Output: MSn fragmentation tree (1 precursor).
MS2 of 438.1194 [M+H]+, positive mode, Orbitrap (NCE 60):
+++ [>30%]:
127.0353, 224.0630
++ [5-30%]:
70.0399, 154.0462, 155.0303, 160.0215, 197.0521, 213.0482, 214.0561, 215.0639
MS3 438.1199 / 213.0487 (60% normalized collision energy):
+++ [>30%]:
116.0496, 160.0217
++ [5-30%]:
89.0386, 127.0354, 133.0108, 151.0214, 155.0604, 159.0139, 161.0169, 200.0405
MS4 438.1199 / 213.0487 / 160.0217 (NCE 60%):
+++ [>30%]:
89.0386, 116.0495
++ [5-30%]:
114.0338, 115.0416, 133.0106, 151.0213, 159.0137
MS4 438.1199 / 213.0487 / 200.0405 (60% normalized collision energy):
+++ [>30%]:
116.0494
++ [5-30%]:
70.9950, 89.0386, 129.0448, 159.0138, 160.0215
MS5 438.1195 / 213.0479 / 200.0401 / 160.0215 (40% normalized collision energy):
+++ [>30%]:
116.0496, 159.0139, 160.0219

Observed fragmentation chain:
C22H18F2N5OS+, minus C10H9F2N3O gives C12H9N2S+, minus CH gives C11H8N2S+, minus C2H2N gives C9H6NS+
1. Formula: C22H17F2N5OS
2. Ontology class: Benzenoids > Benzene and substituted derivatives > Phenylpropanes
3. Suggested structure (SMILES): CC(c1nc(-c2ccc(C#N)cc2)cs1)C(O)(Cn1cncn1)c1cc(F)ccc1F
4. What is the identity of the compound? Isavuconazole
